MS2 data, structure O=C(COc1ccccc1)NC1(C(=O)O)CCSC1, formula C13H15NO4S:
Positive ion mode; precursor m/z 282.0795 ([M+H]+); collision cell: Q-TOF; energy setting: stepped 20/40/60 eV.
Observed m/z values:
236.0749:100%; 77.0389:81%; 107.0495:48%; 114.0377:28%; 85.0108:21%; 79.0545:18%; 102.0374:12%; 208.0795:12%; 131.0166:10%; 87.0264:9%; 160.0431:9%; 282.0802:5%
